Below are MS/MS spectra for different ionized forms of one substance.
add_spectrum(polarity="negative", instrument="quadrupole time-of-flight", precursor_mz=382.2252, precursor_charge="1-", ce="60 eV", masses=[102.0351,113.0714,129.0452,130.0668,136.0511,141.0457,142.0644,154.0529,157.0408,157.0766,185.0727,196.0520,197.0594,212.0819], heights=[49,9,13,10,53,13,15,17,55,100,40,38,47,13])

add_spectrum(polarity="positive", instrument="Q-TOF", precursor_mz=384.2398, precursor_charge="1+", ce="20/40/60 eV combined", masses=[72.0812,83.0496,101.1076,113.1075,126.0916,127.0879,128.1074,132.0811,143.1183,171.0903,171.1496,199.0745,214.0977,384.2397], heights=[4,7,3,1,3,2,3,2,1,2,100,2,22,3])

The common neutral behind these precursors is 383.2325 from 382.2252 as [M-H]-; 383.2325 from 384.2398 as [M+H]+.
{"formula": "C21H29N5O2", "fragments": "from the [M-H]- precursor, 196.0520 C11H6N3O-; 185.0727 C11H9N2O-; 157.0766 C10H9N2-; 154.0529 C10H6N2-; 136.0511 C6H6N3O-", "smiles": "CCc1c(NC(=O)N2CCN(CC)C3(CCOC3)C2)cnn1-c1ccccc1", "name": "6-ethyl-N-(5-ethyl-1-phenyl-1H-pyrazol-4-yl)-2-oxa-6,9-diazaspiro[4.5]decane-9-carboxamide"}
